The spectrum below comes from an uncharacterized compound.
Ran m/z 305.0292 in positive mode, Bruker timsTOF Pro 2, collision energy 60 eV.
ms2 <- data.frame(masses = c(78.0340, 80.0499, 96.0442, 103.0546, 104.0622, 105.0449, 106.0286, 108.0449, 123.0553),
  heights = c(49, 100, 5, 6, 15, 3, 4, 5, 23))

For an [M+H]+ ion, the uncharged species has mass 305.0292 - 1.0073 = 304.0219 Da.
The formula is C14H13BrN2O (+2.6 ppm, RDBE 9).
Subformula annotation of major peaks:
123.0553 C6H7N2O+, loss of C8H7Br
104.0622 C8H8+, loss of C6H6BrN2O
103.0546 C8H7+, loss of C6H7BrN2O
80.0499 C5H6N+, loss of C9H8BrNO
78.0340 C5H4N+, loss of C9H10BrNO
The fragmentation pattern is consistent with CC(NC(=O)c1cccnc1)c1cccc(Br)c1, formula C14H13BrN2O.
